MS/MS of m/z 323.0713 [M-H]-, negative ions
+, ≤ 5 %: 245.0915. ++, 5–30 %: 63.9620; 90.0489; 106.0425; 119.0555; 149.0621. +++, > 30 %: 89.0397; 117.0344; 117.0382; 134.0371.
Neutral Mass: 324.0780
Formula: C14H16N2O5S
Precursor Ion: C14H15N2O5S-
Smiles: COC(=O)c1cccc(S(=O)(=O)Nc2c(C)noc2C)c1C
Instrument: Bruker timsTOF Pro 2
Collision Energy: 60 eV
Ccs: 170.2
